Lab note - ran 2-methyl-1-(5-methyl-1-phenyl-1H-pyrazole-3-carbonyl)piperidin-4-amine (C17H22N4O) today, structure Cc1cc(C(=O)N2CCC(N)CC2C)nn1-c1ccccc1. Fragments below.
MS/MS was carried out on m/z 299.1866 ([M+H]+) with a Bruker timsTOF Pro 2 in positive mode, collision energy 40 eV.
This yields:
98.0971:7 130.0664:2 142.0535:8 185.0717:100
CCS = 175.1
